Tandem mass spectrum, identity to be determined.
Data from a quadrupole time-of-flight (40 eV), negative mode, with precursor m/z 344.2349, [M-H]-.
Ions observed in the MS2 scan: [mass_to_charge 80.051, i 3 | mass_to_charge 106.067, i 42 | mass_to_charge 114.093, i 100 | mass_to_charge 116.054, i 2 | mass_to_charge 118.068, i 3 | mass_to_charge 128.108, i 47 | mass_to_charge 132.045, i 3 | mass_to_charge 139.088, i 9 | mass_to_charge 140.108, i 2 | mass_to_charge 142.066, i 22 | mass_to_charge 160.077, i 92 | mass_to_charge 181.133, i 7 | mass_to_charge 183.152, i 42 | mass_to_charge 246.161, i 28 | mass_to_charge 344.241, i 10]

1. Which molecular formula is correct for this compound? C20H31N3O2
2. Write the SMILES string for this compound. Cc1ccccc1NC(=O)CCN1CCN(C(=O)CCC(C)C)CC1
